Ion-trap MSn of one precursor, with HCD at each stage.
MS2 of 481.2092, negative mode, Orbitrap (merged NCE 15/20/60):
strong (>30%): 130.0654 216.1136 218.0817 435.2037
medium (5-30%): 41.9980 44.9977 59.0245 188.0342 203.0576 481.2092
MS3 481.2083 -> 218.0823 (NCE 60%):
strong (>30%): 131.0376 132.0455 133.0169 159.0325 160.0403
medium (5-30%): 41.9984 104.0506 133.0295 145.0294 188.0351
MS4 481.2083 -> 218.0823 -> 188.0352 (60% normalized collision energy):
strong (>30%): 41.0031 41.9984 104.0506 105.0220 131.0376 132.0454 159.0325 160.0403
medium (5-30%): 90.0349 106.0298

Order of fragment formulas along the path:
C25H29N4O6- -(C13H17N3O3)-> C12H12NO3- -(C2H6)-> C10H6NO3-
Precursor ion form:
[M+HCOO]-
Based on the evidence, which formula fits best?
C24H28N4O4
Elucidated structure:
COc1ccc(N2CC(NC(=O)NCCn3c(C)cc4ccccc43)CC2=O)cc1OC
